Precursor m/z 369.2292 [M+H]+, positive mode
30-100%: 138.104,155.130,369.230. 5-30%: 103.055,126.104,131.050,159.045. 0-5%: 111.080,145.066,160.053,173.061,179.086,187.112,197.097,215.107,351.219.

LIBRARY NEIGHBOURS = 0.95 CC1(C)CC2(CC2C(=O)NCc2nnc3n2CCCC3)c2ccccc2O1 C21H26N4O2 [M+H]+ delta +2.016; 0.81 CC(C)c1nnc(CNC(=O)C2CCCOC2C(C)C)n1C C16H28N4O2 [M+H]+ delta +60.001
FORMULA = C21H28N4O2
PRECURSOR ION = C21H29N4O2+
FRAGMENTS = 159.045 C10H7O2+; 155.130 C7H15N4+; 138.104 C7H12N3+; 131.050 C9H7O+; 126.104 C6H12N3+
SMILES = CC(C)c1nnc(CNC(=O)C2CC23CC(C)(C)Oc2ccccc23)n1C
INSTRUMENT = Bruker timsTOF Pro 2
COLLISION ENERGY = 20/40/60 eV combined
CCS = 196.5
